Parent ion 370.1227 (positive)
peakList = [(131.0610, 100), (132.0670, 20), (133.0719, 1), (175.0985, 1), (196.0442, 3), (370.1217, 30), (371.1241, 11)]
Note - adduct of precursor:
[M+H]+
Neutral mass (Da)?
369.1147
Candidate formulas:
C14H22F2NO6P (+0.4 ppm), C19H19N3O3S (+1.9 ppm), C11H23F4N3O2S2 (-3.7 ppm), C15H25ClFNO4S (-6.1 ppm), C10H22F3N3O6S (-7.4 ppm); 104 CHNOPSFCl formulas within 10 ppm
Which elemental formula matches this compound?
C19H19N3O3S
Formula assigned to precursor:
C19H20N3O3S+
Assign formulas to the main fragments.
196.0442 C9H10NO2S+, 131.0610 C8H7N2+
What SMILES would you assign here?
[nH]1ccc2cc(NS(=O)(=O)c3ccc4c(c3)CC(C)N4C(C)=O)ccc12
Which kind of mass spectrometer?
Bruker timsTOF Pro 2
Collision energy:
20 eV
CCS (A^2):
192.1
